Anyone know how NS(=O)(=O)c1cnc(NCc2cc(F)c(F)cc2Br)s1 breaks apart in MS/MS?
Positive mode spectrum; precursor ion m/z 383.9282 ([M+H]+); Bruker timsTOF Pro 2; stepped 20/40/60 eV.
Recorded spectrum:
strong (>30%): 126.028 [C7H4F2+] 204.947 [C7H4BrF2+]
medium (5-30%): 125.020 [C7H3F2+] 383.926 [C10H9BrF2N3O2S2+]
weak (<5%): 363.918
